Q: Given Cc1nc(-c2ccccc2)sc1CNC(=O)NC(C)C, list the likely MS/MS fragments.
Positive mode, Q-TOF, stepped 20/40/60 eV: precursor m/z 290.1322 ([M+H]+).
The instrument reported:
#1 104.0500; 5
#2 121.0112; 4
#3 176.0536; 6 <C10H10NS+>
#4 188.0537; 24 <C11H10NS+>
#5 189.0612; 29 <C11H11NS+>
#6 231.0592; 100 <C12H11N2OS+>
#7 290.1327; 57 <C15H20N3OS+>
